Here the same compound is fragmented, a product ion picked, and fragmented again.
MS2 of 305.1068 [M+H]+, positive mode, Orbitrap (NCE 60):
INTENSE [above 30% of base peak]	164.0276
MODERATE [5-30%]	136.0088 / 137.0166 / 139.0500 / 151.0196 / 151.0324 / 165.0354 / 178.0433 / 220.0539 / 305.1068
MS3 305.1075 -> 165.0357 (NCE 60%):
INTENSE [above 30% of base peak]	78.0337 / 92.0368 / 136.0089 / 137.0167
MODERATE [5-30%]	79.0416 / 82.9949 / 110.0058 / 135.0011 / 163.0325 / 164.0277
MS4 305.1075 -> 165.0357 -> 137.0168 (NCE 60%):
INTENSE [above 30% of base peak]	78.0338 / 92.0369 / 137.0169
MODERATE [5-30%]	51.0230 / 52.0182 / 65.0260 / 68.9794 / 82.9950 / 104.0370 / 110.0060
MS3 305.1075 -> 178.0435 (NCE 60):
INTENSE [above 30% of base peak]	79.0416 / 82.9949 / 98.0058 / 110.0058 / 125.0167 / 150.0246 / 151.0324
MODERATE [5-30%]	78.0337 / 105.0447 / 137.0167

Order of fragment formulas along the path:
C14H17N4O2S+ -(C7H10NO2)-> C7H7N3S+ -(CH2N)-> C6H5N2S+
C14H17N4O2S+ -(C6H9NO2)-> C8H8N3S+
Question: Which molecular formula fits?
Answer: C14H16N4O2S
Question: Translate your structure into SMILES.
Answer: O=C(NC1CC1)C1CN(c2nc3cnccc3s2)CCO1
